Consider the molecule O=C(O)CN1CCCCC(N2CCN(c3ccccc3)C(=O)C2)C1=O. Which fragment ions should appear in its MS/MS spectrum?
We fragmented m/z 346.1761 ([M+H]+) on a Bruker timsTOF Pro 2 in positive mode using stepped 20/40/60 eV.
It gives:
98.097 8
120.081 25
126.092 14
132.081 30
134.097 10
142.087 45
148.100 11
176.095 8
199.108 7
213.124 13
318.182 100
346.176 18
